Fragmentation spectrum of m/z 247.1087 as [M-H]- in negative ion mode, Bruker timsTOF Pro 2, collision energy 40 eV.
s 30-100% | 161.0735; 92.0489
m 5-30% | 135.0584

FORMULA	C13H16N2O3
FRAGMENTS	161.0735 C9H9N2O-, 92.0489 C6H6N-
RDBE	7
NAME	2-[3-(2-methylpyridine-4-amido)cyclobutyl]acetic acid
SMILES	Cc1cc(C(=O)NC2CC(CC(=O)O)C2)ccn1
